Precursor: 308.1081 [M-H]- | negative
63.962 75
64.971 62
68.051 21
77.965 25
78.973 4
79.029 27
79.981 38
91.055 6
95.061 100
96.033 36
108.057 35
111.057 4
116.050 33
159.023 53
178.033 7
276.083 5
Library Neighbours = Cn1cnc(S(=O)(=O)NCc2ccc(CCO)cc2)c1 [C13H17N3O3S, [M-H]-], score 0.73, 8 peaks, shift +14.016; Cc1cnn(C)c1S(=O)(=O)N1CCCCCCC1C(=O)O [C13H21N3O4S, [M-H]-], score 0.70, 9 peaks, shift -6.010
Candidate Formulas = C22H15NO (0.0 ppm), C14H19N3O3S (+2.1 ppm), C15H12FN7 (+5.0 ppm), C9H19F4N3O2S (+6.4 ppm); 37 CHNOPSFCl formulas within 10 ppm
Formula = C14H19N3O3S
Groups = alcohol, sulfonamide, benzene ring, pyrazole
Smiles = Cc1cnn(C)c1S(=O)(=O)NCc1ccc(CCO)cc1
Instrument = Bruker timsTOF Pro 2
Collision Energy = 60 eV
Ccs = 167.3
